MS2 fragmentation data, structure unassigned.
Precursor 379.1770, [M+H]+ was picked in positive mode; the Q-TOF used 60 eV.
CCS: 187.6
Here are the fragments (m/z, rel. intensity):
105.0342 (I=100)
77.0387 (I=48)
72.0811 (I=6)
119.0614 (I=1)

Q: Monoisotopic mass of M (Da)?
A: 378.1692
Q: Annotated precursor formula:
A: C21H23N4O3+
Q: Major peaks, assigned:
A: 105.0342 C7H5O+; 77.0387 C6H5+; 72.0811 C4H10N+
Q: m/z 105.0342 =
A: C7H5O+
Q: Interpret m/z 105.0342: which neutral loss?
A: C14H18N4O2
Q: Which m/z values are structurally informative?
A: 105.0342 = benzoyl; 77.0387 = phenyl
Q: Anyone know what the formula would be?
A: C21H22N4O3
Q: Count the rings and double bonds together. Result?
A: 13
Q: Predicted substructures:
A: amide; benzene ring
Q: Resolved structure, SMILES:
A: CC(C)C(NC(=O)CNC(=O)c1ccccc1)c1nc(-c2ccccc2)no1
